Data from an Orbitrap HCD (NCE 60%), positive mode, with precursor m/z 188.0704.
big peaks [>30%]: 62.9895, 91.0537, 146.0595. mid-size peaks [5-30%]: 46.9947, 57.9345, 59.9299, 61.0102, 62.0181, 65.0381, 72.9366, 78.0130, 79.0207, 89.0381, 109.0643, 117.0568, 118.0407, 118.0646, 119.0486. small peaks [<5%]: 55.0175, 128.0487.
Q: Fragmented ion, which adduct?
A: [M+H-H2O]+
Q: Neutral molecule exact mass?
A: 205.0739
Q: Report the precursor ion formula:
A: C11H10NO2+
Q: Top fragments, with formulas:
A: 146.0595 C9H8NO+; 119.0486 C8H7O+; 118.0646 C8H8N+; 117.0568 C8H7N+; 91.0537 C7H7+
Q: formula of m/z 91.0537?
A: C7H7+
Q: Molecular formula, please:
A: C11H11NO3
Q: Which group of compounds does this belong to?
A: Organoheterocyclic compounds / Isoindoles and derivatives
Q: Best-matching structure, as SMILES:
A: O=C(O)CCN1Cc2ccccc2C1=O
